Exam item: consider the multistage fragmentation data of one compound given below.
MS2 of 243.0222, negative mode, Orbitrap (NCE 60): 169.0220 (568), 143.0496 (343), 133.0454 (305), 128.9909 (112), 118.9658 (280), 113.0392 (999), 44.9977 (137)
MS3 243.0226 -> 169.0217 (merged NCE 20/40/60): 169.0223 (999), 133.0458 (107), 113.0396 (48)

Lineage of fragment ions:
C11H9ClFO3- -(C2H2O3)-> C9H7ClF-
Q: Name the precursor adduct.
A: [M-H]-
Q: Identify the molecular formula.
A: C11H10ClFO3
Q: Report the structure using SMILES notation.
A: c1(F)cc(C2OCCC2C(=O)O)ccc1Cl
